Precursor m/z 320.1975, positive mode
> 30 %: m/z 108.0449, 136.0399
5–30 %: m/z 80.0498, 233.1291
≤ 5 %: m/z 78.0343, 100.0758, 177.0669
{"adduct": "[M+H]+", "neutral_mass": "319.1896", "formula": "C17H25N3O3", "precursor_ion": "C17H26N3O3+", "fragments": "233.1291 C13H17N2O2+; 136.0399 C7H6NO2+; 108.0449 C6H6NO+; 100.0758 C5H10NO+; 80.0498 C5H6N+; 78.0343 C5H4N+", "diagnostic_ions": "100.0758 = methylene-morpholinium", "groups": "amide; tertiary amine; pyridine; piperidine; morpholine", "name": "1-methyl-4-{4-[(morpholin-4-yl)methyl]piperidine-1-carbonyl}-1,2-dihydropyridin-2-one", "smiles": "Cn1ccc(C(=O)N2CCC(CN3CCOCC3)CC2)cc1=O", "instrument": "Bruker timsTOF Pro 2", "collision_energy": "40 eV", "ccs": "176.2"}
